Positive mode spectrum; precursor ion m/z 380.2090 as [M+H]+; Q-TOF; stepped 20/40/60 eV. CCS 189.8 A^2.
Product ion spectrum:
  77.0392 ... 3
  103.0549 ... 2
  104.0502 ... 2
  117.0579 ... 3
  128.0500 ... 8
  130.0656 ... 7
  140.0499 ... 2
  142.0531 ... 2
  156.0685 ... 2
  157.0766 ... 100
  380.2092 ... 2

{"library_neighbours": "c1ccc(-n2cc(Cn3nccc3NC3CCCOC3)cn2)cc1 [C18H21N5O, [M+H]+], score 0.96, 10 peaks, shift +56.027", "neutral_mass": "379.2008", "formula": "C21H25N5O2", "diagnostic_ions": "77.0392 = phenyl", "smiles": "CC(C(=O)Nc1ccnn1Cc1cnn(-c2ccccc2)c1)C1CCOCC1", "name": "2-(oxan-4-yl)-N-{1-[(1-phenyl-1H-pyrazol-4-yl)methyl]-1H-pyrazol-5-yl}propanamide"}
